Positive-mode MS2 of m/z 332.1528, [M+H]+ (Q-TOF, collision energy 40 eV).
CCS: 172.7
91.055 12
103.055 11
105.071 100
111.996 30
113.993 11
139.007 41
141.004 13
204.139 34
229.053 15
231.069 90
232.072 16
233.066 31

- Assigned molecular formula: C18H22ClN3O
- Major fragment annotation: 231.069 C13H12ClN2+, 204.139 C13H18NO+, 139.007 C6H4ClN2+, 111.996 C5H3ClN+, 105.071 C8H9+
- Assigned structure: OC1CCN(Cc2ccccc2CNc2ncccc2Cl)CC1
